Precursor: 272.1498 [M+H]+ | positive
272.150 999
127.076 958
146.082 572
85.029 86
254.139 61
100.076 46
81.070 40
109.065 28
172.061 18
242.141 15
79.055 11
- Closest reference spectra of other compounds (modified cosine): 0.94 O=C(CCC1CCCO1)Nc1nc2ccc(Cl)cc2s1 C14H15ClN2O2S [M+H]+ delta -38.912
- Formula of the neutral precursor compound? C13H21NO5
- Precursor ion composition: C13H22NO5+
- Proposed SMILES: COC1(C(=O)O)CCN(C(=O)CCC2CCCO2)C1
- Which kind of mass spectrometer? Bruker timsTOF Pro 2
- Collision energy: 20 eV
- Collision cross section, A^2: 161.2
